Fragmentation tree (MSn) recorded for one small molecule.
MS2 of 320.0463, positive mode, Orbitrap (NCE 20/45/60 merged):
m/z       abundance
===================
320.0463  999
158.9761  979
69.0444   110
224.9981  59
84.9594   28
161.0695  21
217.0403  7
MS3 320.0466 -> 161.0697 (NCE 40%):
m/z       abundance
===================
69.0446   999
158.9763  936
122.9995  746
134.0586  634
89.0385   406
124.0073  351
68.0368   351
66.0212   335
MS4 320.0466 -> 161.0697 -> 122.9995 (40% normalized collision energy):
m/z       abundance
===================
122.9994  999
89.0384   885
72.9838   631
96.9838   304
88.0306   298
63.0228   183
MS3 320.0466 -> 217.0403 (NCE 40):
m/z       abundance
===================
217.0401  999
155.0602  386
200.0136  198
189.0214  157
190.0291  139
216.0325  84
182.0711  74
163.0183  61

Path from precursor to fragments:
C14H12Cl2N5+ -(C7H5Cl2)-> C7H7N5+
C14H12Cl2N5+ -(C3H4ClN2)-> C11H8ClN3+
1. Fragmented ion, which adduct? [M+H]+
2. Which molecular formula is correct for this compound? C14H11Cl2N5
3. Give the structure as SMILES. Clc1ccc(CNc2cc(-n3ccnc3)ncn2)c(Cl)c1
